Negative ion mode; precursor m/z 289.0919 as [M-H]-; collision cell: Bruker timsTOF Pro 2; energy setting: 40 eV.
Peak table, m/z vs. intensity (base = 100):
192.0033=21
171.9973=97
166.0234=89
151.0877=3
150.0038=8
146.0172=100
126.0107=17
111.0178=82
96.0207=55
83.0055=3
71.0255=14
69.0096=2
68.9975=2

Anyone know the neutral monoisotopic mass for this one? 290.0991. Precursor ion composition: C11H12F3N4O2-. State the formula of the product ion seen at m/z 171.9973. C5F2N3O2-. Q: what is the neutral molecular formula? C11H13F3N4O2. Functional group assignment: urea; trifluoromethyl. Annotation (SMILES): O=C(NCc1nc(C(F)(F)F)no1)NC1(C)CC=CC1. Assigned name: 3-(1-methylcyclopent-3-en-1-yl)-1-{[3-(trifluoromethyl)-1,2,4-oxadiazol-5-yl]methyl}urea.
